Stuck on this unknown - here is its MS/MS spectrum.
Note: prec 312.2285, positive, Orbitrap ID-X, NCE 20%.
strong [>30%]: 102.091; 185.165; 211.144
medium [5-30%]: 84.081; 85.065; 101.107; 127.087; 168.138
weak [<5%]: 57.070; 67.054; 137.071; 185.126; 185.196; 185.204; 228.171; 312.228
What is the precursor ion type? [M+H]+
Provide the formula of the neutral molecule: C16H29N3O3
SMILES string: O=C(CC(C)C)N1CCC(NC(=O)NC2CCOCC2)CC1
